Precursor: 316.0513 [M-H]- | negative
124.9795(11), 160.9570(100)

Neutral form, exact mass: 317.0585
What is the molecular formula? C14H17Cl2NO3
SMILES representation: c1(Cl)ccc(OCCN2CCCC(C(=O)O)C2)c(Cl)c1
Instrument: Bruker timsTOF Pro 2
Collision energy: 40 eV
Collision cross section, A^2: 170.8
